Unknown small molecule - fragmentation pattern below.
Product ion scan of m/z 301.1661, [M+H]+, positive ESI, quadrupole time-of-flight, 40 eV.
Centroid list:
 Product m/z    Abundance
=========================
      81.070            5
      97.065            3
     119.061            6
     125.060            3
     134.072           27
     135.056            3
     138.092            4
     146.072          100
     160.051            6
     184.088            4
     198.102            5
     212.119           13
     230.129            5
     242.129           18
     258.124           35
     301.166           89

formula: C16H20N4O2
name: 2-(5-cyano-2-methylpyridin-4-yl)-N-methyl-octahydropyrano[3,4-c]pyrrole-7a-carboxamide
smiles: CNC(=O)C12CCOCC1CN(c1cc(C)ncc1C#N)C2
